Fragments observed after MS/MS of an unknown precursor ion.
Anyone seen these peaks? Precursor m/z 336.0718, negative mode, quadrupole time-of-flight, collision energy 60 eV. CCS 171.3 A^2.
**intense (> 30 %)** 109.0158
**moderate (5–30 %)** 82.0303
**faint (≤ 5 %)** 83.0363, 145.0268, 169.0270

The [M-H]- assignment implies a neutral mass of 336.0718 + 1.0073 = 337.0791 Da.
85 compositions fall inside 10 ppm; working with C14H10F3N5O2 (+1.2 ppm; RDBE 11).
Assigned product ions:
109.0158 C3HN4O-, loss of C11H8F3NO
83.0363 C2H3N4-, loss of C12H6F3NO2
82.0303 C4H4NO-, loss of C10H5F3N4O
Proposed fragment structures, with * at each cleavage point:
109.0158 *C(=O)Nc1nnc[nH]1
83.0363 *Nc1nnc[nH]1
82.0303 *c1noc(C)c1*
Result: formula C14H10F3N5O2, SMILES Cc1onc(-c2ccc(C(F)(F)F)cc2)c1C(=O)Nc1nnc[nH]1
